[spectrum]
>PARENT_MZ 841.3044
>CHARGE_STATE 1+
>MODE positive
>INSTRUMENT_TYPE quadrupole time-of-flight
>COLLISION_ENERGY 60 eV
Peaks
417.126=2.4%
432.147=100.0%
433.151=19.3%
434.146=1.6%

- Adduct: [2M+Na]+
- Identify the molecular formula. C21H23N5O2S
